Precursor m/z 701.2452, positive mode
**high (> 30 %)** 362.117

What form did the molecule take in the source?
[2M+Na]+
Best-fit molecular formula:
C20H18FNO3
Instrument:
Bruker timsTOF Pro 2
CE:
20/40/60 eV combined
Collision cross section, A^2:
264.1
